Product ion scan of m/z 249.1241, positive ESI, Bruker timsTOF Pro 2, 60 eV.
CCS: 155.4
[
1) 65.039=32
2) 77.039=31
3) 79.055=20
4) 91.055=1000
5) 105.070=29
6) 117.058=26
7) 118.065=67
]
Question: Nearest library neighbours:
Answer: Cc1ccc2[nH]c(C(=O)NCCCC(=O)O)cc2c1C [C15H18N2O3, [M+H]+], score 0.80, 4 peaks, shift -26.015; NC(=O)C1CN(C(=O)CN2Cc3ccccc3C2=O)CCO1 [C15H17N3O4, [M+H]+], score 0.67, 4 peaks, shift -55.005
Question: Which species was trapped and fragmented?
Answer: [M+H]+
Question: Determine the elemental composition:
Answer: C13H16N2O3
Question: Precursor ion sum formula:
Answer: C13H17N2O3+
Question: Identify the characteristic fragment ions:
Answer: 91.055 = benzyl/tropylium, 77.039 = phenyl
Question: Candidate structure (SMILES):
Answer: O=C(O)CCN1CCNC(=O)C1c1ccccc1
